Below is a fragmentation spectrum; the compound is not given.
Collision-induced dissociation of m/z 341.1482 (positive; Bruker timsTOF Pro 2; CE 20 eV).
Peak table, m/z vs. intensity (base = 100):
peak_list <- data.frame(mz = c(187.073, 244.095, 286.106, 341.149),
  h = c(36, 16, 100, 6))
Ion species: [M+H]+. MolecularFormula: C17H19F3N2O2. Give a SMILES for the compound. C(=O)(NCCC(=O)NCC#C)C(C)(C)c1cccc(C(F)(F)F)c1.
